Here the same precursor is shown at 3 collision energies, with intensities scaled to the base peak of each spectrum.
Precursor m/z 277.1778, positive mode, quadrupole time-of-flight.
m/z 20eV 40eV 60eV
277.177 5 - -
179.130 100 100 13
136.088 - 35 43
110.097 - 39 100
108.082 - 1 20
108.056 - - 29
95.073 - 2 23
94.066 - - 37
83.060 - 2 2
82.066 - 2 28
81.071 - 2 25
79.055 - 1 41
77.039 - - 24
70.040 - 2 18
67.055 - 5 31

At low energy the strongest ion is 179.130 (C9H15N4+), but at high energy 110.097 (C7H12N+) outgrows it.
Adduct	[M+H]+
Fragments	179.130 C9H15N4+; 136.088 C7H10N3+; 110.097 C7H12N+; 108.082 C7H10N+; 108.056 C5H6N3+; 95.073 C6H9N+; 94.066 C6H8N+; 82.066 C5H8N+
Formula	C13H20N6O
Smiles	n1cncn1CC1CCCN(Cc2nc(CC)no2)C1
